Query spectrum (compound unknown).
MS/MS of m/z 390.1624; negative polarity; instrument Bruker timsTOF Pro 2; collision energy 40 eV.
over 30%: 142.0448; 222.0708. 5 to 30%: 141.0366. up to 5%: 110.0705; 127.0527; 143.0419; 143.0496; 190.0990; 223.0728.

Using [M-H]-, the arithmetic 390.1624 + 1.0073 gives 391.1697 Da for M.
Candidates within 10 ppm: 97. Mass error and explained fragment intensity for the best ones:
C17H30ClN3O3S +0.1 ppm, 100%
C16H30N3O4PS +0.5 ppm, 100%
C20H23F2N3O3 -2.7 ppm, 100%
C15H29N5O3S2 -3.8 ppm, 100%
C18H25N5O3S +4.8 ppm, 100%
The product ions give C18H25N5O3S and C20H23F2N3O3 the same support; formula: C18H25N5O3S (+4.8 ppm, RDBE 9).
Main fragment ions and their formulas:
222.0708 C10H12N3OS-, loss of C8H12N2O2
190.0990 C10H12N3O-, loss of C8H12N2O2S
142.0448 C5H8N3S-, loss of C13H16N2O3
141.0366 C7H9OS-, loss of C11H15N5O2
So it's C(CCN1C(=O)NC(C)(C)C1=O)Sc1nnc(C(C)C)n1Cc1ccco1, which fits C18H25N5O3S.
